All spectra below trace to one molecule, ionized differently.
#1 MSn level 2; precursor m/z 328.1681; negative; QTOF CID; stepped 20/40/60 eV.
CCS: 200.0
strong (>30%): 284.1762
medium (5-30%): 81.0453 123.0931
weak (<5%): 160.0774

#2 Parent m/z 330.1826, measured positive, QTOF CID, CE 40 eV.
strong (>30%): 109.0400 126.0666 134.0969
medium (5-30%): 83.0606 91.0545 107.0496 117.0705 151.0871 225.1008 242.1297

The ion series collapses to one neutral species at 329.1754 from 328.1681 as [M-H]-, 329.1753 from 330.1826 as [M+H]+.
So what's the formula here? C18H23N3O3. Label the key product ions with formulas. from the [M+H]+ precursor, 242.1297 C14H16N3O+, 151.0871 C8H11N2O+, 134.0969 C9H12N+, 126.0666 C5H8N3O+, 109.0400 C5H5N2O+. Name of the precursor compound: 2-{[5-methyl-1-(propan-2-yl)-1H-pyrazol-4-yl]formamido}-2-phenylbutanoic acid. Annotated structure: CCC(NC(=O)c1cnn(C(C)C)c1C)(C(=O)O)c1ccccc1.
